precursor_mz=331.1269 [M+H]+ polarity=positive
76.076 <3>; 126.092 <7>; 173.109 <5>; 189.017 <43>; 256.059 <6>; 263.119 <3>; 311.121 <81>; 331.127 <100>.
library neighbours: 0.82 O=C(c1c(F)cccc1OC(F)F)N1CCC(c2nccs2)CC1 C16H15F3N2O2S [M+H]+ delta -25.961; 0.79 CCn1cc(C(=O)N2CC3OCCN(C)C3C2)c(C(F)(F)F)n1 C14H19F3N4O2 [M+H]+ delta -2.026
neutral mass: 330.1191
candidate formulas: C10H23N2O8P (+1.3 ppm), C15H17F3N2O3 (+1.5 ppm), C21H18N2S (+1.7 ppm), C15H20F2N2O2S (-5.2 ppm), C14H19FN2O6 (-9.4 ppm); 65 CHNOPSFCl formulas within 10 ppm
formula: C15H17F3N2O3
rdbe: 7
smiles: CN1CCOC2CN(C(=O)c3ccc(F)cc3OC(F)F)CC21
instrument: Bruker timsTOF Pro 2
collision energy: 20 eV
ccs: 172.4
